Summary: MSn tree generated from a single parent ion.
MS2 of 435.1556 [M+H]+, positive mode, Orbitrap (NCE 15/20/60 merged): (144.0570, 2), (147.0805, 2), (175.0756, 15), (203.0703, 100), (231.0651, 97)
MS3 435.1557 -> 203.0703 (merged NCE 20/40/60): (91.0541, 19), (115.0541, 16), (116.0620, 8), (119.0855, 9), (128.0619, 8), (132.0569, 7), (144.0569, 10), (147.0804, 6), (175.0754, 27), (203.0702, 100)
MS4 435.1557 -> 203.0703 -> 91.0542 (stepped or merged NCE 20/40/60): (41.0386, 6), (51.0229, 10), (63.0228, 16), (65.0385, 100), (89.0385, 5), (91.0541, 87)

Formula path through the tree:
C24H23N2O6+ -(C12H12N2O3)-> C12H11O3+
FORMULA: C24H22N2O6
CLASS: Organic acids and derivatives / Carboxylic acids and derivatives
SMILES: Cc1cc(O)c2c(C)c(CC(=O)NC(Cc3c[nH]c4ccccc34)C(=O)O)c(=O)oc2c1
